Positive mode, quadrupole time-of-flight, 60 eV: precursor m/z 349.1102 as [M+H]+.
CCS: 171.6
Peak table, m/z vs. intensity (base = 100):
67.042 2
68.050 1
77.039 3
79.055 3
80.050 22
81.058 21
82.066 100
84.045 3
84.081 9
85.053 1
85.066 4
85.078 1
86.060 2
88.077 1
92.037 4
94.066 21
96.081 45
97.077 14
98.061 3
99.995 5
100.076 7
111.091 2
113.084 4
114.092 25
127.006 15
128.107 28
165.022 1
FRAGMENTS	128.107 C7H14NO+, 96.081 C6H10N+, 82.066 C5H8N+
FORMULA	C13H21ClN4O3S
RDBE	5
SMILES	COC1CC(CN(C)S(=O)(=O)c2cc(Cl)cnc2N)N(C)C1
NAME	2-amino-5-chloro-N-{[(2S,4S)-4-methoxy-1-methylpyrrolidin-2-yl]methyl}-N-methylpyridine-3-sulfonamide
